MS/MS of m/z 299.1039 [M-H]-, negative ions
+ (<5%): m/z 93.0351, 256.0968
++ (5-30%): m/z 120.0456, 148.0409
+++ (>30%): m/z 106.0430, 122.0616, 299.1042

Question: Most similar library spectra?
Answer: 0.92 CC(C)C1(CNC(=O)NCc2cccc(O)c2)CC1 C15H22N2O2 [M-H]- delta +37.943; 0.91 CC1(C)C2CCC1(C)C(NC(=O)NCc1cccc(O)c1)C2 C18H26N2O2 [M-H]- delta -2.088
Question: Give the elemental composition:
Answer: C16H16N2O4
Question: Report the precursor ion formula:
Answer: C16H15N2O4-
Question: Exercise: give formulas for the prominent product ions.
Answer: 148.0409 C8H6NO2-; 122.0616 C7H8NO-; 120.0456 C7H6NO-; 106.0430 C7H6O-; 93.0351 C6H5O-
Question: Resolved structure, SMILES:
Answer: O=C(NCc1cccc(O)c1)NCc1ccc2c(c1)OCO2
Question: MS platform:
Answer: Bruker timsTOF Pro 2
Question: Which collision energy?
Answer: stepped 20/40/60 eV
Question: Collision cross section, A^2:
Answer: 164.6
